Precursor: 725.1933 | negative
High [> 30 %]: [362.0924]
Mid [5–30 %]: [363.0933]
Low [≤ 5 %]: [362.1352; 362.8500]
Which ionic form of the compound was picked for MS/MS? [2M-H]-
Neutral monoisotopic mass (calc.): 363.1001
Based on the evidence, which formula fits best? C15H17N5O4S
Which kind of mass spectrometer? Bruker timsTOF Pro 2
Which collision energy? 20 eV
CCS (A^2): 240.8
